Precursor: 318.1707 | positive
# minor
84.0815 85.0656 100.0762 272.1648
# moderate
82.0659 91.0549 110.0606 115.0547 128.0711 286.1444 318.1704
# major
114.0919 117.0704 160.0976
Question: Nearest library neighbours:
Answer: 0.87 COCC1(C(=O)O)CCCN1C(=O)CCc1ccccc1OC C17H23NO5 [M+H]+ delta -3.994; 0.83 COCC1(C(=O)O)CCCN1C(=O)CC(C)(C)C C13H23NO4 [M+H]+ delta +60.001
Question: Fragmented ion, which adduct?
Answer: [M+H]+
Question: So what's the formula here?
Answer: C18H23NO4
Question: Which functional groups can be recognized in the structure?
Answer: carboxylic acid; amide; methoxy; benzene ring; pyrrolidine
Question: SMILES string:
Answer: COCC1(C(=O)O)CCCN1C(=O)CCC=Cc1ccccc1
Question: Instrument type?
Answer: Bruker timsTOF Pro 2
Question: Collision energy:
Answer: stepped 20/40/60 eV
Question: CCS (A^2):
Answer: 170.9
